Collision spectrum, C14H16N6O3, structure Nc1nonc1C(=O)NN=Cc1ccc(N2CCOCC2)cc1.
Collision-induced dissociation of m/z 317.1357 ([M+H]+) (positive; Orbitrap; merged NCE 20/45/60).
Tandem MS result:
(317.1353,1000)  (189.1022,283)  (259.1188,217)  (89.0384,140)  (190.1100,123)  (145.0759,75)  (232.1082,65)  (132.0681,64)  (91.0541,51)  (162.0913,43)  (159.0916,42)  (176.1070,40)  (202.1099,39)  (117.0572,37)  (144.0681,34)  (175.0992,32)
